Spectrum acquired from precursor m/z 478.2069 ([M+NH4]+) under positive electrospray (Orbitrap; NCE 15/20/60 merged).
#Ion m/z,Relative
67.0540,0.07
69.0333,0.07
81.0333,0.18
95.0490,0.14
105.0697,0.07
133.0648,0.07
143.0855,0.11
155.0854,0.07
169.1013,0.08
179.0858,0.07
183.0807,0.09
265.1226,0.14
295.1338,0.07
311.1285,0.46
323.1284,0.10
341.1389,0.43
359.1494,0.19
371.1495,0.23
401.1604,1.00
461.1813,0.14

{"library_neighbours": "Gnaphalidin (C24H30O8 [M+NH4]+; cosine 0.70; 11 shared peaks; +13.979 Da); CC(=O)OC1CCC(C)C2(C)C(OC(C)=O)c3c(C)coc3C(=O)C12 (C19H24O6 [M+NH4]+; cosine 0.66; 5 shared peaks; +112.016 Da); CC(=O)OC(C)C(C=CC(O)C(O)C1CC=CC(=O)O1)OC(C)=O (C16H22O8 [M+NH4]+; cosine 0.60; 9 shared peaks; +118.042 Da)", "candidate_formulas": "C19H33N4O3PS2 (-0.2 ppm), C24H28O9 (-0.6 ppm), C19H31F3O7S (-2.6 ppm), C15H27F3N6O5S (+3.3 ppm), C18H29F4N2O5P (-4.2 ppm); 128 CHNOPSFCl formulas within 5 ppm", "formula": "C24H28O9", "fragments": "461.1813 C24H29O9+, 401.1604 C22H25O7+, 371.1495 C21H23O6+, 359.1494 C20H23O6+, 341.1389 C20H21O5+, 311.1285 C19H19O4+, 95.0490 C6H7O+, 81.0333 C5H5O+", "neutral_losses": "H3N (ammonia from the adduct) to 461.1813", "class": "Prenol lipids / Terpene lactones", "np_class": "Terpenoids / Diterpenoids / Colensane and Clerodane diterpenoids", "groups": "ester; lactone; ketone; furan; epoxide", "smiles": "CC(=O)OCC12C(=O)CC(C)C3(CC(c4ccoc4)OC3=O)C1CCC(OC(C)=O)C21CO1", "name": "Teucryeminone"}
